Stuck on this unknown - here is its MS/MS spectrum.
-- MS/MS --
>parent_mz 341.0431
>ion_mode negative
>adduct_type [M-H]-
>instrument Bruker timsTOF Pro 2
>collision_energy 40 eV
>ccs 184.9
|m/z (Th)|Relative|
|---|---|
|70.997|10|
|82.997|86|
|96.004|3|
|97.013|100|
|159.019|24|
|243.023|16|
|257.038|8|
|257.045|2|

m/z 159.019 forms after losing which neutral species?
C9H10S2
Deduce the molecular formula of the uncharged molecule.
C17H14N2O2S2
Propose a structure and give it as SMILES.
Cc1ccsc1C(=O)Nc1ccc(NC(=O)c2cccs2)cc1
Compound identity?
3-methyl-N-[4-(thiophene-2-amido)phenyl]thiophene-2-carboxamide
